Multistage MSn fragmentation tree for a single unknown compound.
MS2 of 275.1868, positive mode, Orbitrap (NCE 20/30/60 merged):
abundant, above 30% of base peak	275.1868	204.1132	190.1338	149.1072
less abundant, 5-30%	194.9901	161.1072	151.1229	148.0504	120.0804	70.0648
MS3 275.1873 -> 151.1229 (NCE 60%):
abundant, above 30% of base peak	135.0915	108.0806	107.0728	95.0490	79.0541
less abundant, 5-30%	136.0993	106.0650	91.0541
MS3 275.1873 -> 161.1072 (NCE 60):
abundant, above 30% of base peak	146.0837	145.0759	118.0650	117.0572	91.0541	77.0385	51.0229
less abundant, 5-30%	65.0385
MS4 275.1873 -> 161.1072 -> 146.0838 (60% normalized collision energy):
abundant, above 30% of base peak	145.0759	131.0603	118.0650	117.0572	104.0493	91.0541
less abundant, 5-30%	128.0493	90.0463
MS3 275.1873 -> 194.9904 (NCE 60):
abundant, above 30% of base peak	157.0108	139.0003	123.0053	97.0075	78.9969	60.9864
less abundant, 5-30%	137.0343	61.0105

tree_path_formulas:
C15H23N4O+ -(C6H8N2O)-> C9H15N2+
C15H23N4O+ -(C5H10N2O)-> C10H13N2+ -(CH3)-> C9H10N2+
ADDUCT: [M+H]+
FORMULA: C15H22N4O
SMILES: C=CCNC(=O)CN1CCc2ccnc(N(C)C)c2C1
